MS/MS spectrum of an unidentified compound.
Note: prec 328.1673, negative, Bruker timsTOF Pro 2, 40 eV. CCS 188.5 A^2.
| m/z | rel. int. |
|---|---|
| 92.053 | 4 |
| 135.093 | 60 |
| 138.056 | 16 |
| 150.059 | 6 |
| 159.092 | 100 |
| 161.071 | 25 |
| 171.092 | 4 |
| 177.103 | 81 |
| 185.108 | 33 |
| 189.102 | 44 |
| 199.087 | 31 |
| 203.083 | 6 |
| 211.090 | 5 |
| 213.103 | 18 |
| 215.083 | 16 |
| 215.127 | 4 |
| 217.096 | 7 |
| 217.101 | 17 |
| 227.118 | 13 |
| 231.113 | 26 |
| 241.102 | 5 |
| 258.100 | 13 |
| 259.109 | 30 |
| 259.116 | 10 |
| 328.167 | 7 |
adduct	[M-H]-
formula	C18H23N3O3
name	1-cyclopropyl-N-(3-acetamido-2,4-dimethylphenyl)-5-oxopyrrolidine-3-carboxamide
smiles	CC(=O)Nc1c(C)ccc(NC(=O)C2CC(=O)N(C3CC3)C2)c1C
